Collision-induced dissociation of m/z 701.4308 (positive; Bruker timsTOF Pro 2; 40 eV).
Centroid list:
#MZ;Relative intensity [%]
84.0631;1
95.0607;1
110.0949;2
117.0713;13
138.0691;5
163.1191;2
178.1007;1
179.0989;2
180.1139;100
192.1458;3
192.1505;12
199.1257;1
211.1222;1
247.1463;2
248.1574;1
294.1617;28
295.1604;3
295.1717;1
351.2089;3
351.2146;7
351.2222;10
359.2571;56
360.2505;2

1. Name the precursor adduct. [2M+H]+
2. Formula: C21H26N4O
3. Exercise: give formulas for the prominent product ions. 294.1617 C18H20N3O+, 180.1139 C9H14N3O+, 117.0713 C9H9+
4. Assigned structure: Cn1ccnc1C1C(NCC=Cc2ccccc2)CCC(=O)N1C1CC1
5. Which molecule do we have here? (5R,6R)-1-cyclopropyl-6-(1-methyl-1H-imidazol-2-yl)-5-[(3-phenylprop-2-en-1-yl)amino]piperidin-2-one
